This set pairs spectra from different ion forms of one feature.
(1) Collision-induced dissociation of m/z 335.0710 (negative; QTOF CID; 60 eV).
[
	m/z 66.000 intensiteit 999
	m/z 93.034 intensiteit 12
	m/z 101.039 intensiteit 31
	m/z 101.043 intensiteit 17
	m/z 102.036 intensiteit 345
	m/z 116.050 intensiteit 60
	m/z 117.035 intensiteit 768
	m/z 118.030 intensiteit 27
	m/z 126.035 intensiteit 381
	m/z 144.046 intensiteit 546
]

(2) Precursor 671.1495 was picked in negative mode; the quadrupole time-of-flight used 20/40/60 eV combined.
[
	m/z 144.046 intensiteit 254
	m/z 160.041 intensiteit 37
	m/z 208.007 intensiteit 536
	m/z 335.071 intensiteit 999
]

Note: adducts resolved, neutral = 336.0783 from 335.0710 as [M-H]-; 336.0784 from 671.1495 as [2M-H]-.
formula	C15H16N2O5S
fragments	from the [M-H]- precursor, 144.046 C9H6NO-, 126.035 C9H4N-, 116.050 C8H6N-, 66.000 C3NO-
smiles	O=C(O)C1CCCCN1S(=O)(=O)c1ccccc1-c1ccno1
